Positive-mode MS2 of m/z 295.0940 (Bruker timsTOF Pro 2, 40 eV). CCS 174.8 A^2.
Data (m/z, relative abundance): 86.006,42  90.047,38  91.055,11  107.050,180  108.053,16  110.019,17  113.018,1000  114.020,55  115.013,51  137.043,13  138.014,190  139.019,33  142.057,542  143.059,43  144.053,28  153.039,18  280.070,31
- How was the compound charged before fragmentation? [M+H]+
- Chemical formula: C14H18N2OS2
- SMILES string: CCCc1cnc(NCc2ccc(S(C)=O)cc2)s1
